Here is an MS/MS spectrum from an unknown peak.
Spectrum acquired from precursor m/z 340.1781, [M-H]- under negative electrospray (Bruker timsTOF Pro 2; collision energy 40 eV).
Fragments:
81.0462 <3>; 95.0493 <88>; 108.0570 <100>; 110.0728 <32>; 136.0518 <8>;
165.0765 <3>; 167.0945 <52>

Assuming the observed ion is [M-H]-, M is 340.1781 + 1.0073 = 341.1854 Da.
Mass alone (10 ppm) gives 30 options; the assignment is C18H23N5O2, error +0.6 ppm, RDBE 10.
Interpretation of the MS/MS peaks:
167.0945 C7H11N4O-, loss of C11H11NO
136.0518 C6H6N3O-, loss of C12H16N2O
110.0728 C5H8N3-, loss of C13H14N2O2
108.0570 C5H6N3-, loss of C13H16N2O2
81.0462 C4H5N2-, loss of C14H17N3O2
Fragment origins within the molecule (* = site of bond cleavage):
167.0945 *Nc1cc(C)n(CC(=O)NC)n1
110.0728 *Cn1nc(N*)cc1C
108.0570 *Cn1nc(N*)cc1C
81.0462 *c1cc(C)n(*)n1
Best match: CNC(=O)Cn1nc(NC(=O)NC2CCCc3ccccc32)cc1C [C18H23N5O2]
